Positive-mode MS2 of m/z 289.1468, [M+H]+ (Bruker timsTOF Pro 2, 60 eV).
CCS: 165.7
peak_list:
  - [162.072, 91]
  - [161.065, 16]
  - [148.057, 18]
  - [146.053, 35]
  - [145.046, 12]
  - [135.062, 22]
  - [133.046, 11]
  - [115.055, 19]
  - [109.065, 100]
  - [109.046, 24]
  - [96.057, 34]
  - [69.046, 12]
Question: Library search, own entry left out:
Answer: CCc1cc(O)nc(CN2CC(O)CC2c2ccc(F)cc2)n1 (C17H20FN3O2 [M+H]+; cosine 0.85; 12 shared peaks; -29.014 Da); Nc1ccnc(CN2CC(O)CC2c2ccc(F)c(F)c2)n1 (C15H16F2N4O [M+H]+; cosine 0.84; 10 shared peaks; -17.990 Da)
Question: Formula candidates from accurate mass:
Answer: C15H17FN4O (+3.1 ppm), C15H20N4S (-4.7 ppm), C10H17F5N4 (+7.6 ppm), C10H20N6O2S (+9.3 ppm); 22 CHNOPSFCl formulas within 10 ppm
Question: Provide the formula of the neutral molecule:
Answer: C15H17FN4O
Question: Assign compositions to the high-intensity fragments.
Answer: 162.072 C10H9FN+, 161.065 C10H8FN+, 148.057 C9H7FN+, 146.053 C10H7F+, 145.046 C10H6F+, 135.062 C9H8F+, 133.046 C9H6F+, 109.046 C7H6F+
Question: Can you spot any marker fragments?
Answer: 109.046 = fluorobenzyl
Question: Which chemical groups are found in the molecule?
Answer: alcohol; tertiary amine; benzene ring; pyrrolidine; pyrimidine; aryl fluoride
Question: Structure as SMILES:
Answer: Nc1ccnc(CN2CC(O)CC2c2ccc(F)cc2)n1
